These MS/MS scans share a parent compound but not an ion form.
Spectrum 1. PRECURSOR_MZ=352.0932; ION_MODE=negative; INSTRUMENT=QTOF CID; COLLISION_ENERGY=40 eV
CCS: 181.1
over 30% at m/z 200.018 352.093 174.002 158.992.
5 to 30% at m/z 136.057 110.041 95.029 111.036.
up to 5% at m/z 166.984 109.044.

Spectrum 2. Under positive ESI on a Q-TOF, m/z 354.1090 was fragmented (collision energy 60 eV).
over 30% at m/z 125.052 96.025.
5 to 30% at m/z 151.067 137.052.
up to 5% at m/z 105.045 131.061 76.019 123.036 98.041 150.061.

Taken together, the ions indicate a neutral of 353.1005 from 352.0932 as [M-H]-; 353.1017 from 354.1090 as [M+H]+.
Formula	C16H17F2N3O2S
Fragments	from the [M-H]- precursor, 200.018 C8H7FNO2S-; 158.992 C6H4FO2S-; 136.057 C8H7FN-; 111.036 C5H4FN2-; 110.041 C6H5FN-
Smiles	O=S(=O)(NC1CCN(c2ncccc2F)CC1)c1ccc(F)cc1
Name	4-fluoro-N-[1-(3-fluoropyridin-2-yl)piperidin-4-yl]benzene-1-sulfonamide
